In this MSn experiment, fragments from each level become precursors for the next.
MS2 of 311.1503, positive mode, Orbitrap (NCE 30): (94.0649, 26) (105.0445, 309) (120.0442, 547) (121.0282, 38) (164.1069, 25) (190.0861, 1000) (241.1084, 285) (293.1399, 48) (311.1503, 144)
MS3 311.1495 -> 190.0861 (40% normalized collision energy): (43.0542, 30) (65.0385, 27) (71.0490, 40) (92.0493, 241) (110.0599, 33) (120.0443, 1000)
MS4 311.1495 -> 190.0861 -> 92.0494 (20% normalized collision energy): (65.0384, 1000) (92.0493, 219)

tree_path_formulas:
C17H19N4O2+ -(C6H7N3)-> C11H12NO2+ -(C5H6O2)-> C6H6N+
Which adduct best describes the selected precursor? [M+H]+. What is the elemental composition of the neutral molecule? C17H18N4O2. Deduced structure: c1(NC(=O)CCC)ccc(C(=O)NN=Cc2cccnc2)cc1.
